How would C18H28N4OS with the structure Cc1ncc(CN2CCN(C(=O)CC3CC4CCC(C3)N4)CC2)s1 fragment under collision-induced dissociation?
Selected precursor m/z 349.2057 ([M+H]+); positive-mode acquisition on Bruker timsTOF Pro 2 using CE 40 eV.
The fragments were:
m/z 152.107(999)[C9H14NO+] 112.022(413)[C5H6NS+] 109.101(62)[C8H13+] 109.065(60)[C7H9O+] 93.070(58)[C7H9+] 198.106(57)[C9H16N3S+] 135.080(54)[C9H11O+] 124.113(36)[C8H14N+] 87.092(35)[C4H11N2+] 107.086(31)[C8H11+] 110.096(30)[C7H12N+] 96.045(30)[C5H6NO+] 81.070(29)[C6H9+]
CCS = 284.3
